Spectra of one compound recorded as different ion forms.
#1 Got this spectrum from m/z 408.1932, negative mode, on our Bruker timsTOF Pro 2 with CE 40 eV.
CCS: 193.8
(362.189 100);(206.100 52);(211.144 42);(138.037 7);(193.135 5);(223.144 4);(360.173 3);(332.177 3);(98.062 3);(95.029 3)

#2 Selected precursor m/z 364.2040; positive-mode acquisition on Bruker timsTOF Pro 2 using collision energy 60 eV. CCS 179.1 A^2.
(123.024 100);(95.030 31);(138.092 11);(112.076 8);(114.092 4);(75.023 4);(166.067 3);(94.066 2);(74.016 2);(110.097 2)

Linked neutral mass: 363.1950 from 408.1932 as [M+HCOO]-; 363.1967 from 364.2040 as [M+H]+
Assigned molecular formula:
C19H26FN3O3
Annotate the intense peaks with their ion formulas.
from the [M+H]+ precursor, 138.092 C8H12NO+, 123.024 C7H4FO+, 114.092 C6H12NO+, 112.076 C6H10NO+, 95.030 C6H4F+
Structural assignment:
O=C(NCCN1CCOCC1)C1CCCN(C(=O)c2ccc(F)cc2)C1
Compound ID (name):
1-(4-fluorobenzoyl)-N-[2-(morpholin-4-yl)ethyl]piperidine-3-carboxamide
